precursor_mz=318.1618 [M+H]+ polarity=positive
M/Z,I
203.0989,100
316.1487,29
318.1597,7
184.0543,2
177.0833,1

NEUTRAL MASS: 317.1540
FORMULA: C17H20FN3O2
PRECURSOR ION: C17H21FN3O2+
RDBE: 9
NAME: N-{1-[3-fluoro-4-(4-methyl-1H-pyrazol-1-yl)phenyl]ethyl}oxolane-2-carboxamide
SMILES: Cc1cnn(-c2ccc(C(C)NC(=O)C3CCCO3)cc2F)c1
INSTRUMENT: Bruker timsTOF Pro 2
COLLISION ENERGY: 20 eV
CCS: 183.1
